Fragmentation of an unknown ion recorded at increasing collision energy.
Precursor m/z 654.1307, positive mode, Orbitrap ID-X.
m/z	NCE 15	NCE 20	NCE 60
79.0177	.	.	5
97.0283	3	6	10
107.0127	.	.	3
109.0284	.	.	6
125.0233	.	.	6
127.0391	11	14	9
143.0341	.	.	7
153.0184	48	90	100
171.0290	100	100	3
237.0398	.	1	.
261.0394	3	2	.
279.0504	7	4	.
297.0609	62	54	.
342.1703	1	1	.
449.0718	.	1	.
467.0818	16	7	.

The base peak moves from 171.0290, C7H7O5+, at the lowest energy to 153.0184, C7H5O4+, at the highest.
ADDUCT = [M+NH4]+
FRAGMENTS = 467.0818 C20H19O13+; 297.0609 C13H13O8+; 171.0290 C7H7O5+; 153.0184 C7H5O4+; 127.0391 C6H7O3+
FORMULA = C27H24O18
CLASS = Phenylpropanoids and polyketides > Tannins
NAME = 1,3,6-Tris-o-(3,4,5-trihydroxybenzoyl)hexopyranose
SMILES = O=C(OCC1OC(OC(=O)c2cc(O)c(O)c(O)c2)C(O)C(OC(=O)c2cc(O)c(O)c(O)c2)C1O)c1cc(O)c(O)c(O)c1
